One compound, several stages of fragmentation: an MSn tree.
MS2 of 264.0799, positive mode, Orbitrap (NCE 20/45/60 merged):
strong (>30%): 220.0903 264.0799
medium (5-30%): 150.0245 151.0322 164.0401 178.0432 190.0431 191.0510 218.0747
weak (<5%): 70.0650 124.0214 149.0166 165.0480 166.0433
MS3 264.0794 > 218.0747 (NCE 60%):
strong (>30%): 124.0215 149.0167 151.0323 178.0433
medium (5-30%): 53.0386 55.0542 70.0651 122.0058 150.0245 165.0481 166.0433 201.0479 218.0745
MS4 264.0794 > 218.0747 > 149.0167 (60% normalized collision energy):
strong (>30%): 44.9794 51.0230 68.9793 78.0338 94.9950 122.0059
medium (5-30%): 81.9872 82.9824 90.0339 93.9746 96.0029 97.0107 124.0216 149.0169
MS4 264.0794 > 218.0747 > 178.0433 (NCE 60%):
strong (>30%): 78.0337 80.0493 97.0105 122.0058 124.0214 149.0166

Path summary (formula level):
C12H14N3O2S+ -(CH2O2)-> C11H12N3S+ -(C4H7N)-> C7H5N2S+
C12H14N3O2S+ -(CH2O2)-> C11H12N3S+ -(C3H4)-> C8H8N3S+
ADDUCT	[M+H]+
FORMULA	C12H13N3O2S
SMILES	Cc1cc2c(N3CCCC3C(=O)O)ncnc2s1
